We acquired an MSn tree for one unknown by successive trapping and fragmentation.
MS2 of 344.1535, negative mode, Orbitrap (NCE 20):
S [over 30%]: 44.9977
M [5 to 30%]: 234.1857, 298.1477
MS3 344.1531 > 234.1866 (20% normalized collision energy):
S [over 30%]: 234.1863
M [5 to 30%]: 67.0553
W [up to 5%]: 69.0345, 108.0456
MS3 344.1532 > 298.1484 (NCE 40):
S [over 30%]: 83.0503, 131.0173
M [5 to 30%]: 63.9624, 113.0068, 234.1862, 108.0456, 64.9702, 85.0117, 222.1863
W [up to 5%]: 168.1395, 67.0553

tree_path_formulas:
C16H26NO5S- -(CH2O4S)-> C15H24NO-
C16H26NO5S- -(CH2O2)-> C15H24NO3S-
adduct	[M+HCOO]-
formula	C15H25NO3S
smiles	CCC(NC(=O)CC1C=CS(=O)(=O)C1)C1CCCCC1
